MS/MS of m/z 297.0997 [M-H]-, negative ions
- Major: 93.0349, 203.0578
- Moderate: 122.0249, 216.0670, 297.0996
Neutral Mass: 298.1066
Candidate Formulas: C15H14N4O3 (+1.3 ppm), C14H19ClN2O3 (-4.8 ppm), C10H23ClN4S2 (+5.7 ppm), C13H11FN8 (-7.0 ppm); 36 CHNOPSFCl formulas within 10 ppm
Formula: C15H14N4O3
Fragments: 216.0670 C12H10NO3-, 203.0578 C9H7N4O2-, 93.0349 C6H5O-
Smiles: n1n[nH]cc1CNC(=O)c1occc1COc1ccccc1
Instrument: Bruker timsTOF Pro 2
Collision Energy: stepped 20/40/60 eV
Ccs: 174.3
